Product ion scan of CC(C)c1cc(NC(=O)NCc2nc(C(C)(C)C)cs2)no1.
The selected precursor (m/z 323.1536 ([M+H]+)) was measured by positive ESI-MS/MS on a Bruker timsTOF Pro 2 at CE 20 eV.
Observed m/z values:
323.1543 <78> C15H23N4O2S+
197.0750 <15> C9H13N2OS+
171.0956 <100> C8H15N2S+
154.0691 <41> C8H12NS+
153.0664 <78> C7H9N2O2+
127.0872 <10> C6H11N2O+
Collision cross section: 183.5
